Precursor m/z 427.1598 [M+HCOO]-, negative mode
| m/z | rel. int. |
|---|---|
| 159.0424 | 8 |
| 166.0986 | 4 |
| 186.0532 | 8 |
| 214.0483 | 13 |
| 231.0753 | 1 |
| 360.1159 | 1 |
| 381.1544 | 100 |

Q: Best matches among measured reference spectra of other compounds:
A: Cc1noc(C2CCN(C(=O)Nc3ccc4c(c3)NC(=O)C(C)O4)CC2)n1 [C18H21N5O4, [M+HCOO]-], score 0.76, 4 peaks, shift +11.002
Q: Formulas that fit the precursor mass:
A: C18H21F3N4O2 (-0.2 ppm), C10H23ClN10O4 (+6.2 ppm), C14H27ClF4N2O3 (-7.9 ppm); 95 CHNOPSFCl formulas within 10 ppm
Q: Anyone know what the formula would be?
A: C18H21F3N4O2
Q: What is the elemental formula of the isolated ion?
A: C19H22F3N4O4-
Q: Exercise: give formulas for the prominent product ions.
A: 381.1544 C18H20F3N4O2-, 214.0483 C10H7F3NO-, 186.0532 C9H7F3N-, 166.0986 C8H12N3O-, 159.0424 C8H6F3-
Q: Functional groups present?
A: urea, benzene ring, piperidine, trifluoromethyl
Q: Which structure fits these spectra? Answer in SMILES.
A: Cc1noc(C2CCN(C(=O)NCc3ccc(C(F)(F)F)cc3C)CC2)n1
Q: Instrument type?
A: Bruker timsTOF Pro 2
Q: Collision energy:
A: 20/40/60 eV combined
Q: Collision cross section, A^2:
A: 204.5
